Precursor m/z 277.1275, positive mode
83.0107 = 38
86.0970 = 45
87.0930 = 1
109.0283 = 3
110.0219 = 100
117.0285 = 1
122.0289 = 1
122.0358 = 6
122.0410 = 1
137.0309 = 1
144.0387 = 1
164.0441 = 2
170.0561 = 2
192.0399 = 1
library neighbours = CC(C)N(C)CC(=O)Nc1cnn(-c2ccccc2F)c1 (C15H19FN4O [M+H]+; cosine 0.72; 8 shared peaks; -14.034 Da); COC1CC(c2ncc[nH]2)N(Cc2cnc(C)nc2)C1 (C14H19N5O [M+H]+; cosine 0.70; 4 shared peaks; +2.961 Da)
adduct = [M+H]+
candidate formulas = C11H15F3N4O (+1.5 ppm), C9H20F3N2O2P (-4.4 ppm), C10H20ClF3N2O (-5.1 ppm), C13H24O2S2 (-5.6 ppm), C13H16N4O3 (-7.3 ppm); 19 CHNOPSFCl formulas within 10 ppm
formula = C11H15F3N4O
fragments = 122.0358 C5H4N3O+, 86.0970 C5H12N+, 83.0107 C2H2F3+
smiles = C(n1cc(NC(=O)N(CC)C2CC2)cn1)C(F)(F)F
name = 3-cyclopropyl-3-ethyl-1-[1-(2,2,2-trifluoroethyl)-1H-pyrazol-4-yl]urea
instrument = Bruker timsTOF Pro 2
collision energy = 60 eV
ccs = 159.7
